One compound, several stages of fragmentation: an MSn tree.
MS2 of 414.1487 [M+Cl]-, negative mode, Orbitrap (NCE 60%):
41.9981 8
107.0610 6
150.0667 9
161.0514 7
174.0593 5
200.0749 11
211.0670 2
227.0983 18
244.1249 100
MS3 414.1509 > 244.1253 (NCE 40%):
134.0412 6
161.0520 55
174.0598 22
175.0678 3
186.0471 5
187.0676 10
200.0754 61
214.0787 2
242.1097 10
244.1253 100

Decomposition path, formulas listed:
C21H22ClFN5O- -(C7H7ClN2O)-> C14H15FN3-
Q: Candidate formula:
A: C21H22FN5O
Q: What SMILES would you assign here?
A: O=C(CCc1cncnc1)N1CCCCC1c1ncc(-c2cccc(F)c2)[nH]1
